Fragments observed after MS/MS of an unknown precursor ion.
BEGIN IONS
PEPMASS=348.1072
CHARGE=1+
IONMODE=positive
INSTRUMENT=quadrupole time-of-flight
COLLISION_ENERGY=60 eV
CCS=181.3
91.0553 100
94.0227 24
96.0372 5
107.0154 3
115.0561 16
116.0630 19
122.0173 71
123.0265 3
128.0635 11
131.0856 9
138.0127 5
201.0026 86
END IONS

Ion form [M+H]+; neutral M computed as 348.1072 - 1.0073 = 347.0999.
Taking C18H18FNO3S from the 83 candidates at 10 ppm (+2.2 ppm error, RDBE 10).
Annotated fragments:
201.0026 C8H6FO3S+, loss of C10H13N
138.0127 C7H6OS+, loss of C11H13FNO2
131.0856 C10H11+, loss of C8H8FNO3S
122.0173 C7H3FO+, loss of C11H16NO2S
94.0227 C6H3F+, loss of C12H16NO3S
Pretty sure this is CS(=O)(=O)c1ccc(F)c(C(=O)N2CCCC2c2ccccc2)c1 - formula checks out as C18H18FNO3S.
